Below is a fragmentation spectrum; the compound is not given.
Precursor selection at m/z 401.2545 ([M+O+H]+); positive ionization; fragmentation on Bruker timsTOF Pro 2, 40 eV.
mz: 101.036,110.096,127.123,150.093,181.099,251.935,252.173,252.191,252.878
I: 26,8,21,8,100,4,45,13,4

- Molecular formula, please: C22H32N4O2
- Give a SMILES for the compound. CCC(CNC(=O)N1CC(=O)NC2CCCCC21)N1CCc2ccccc2C1
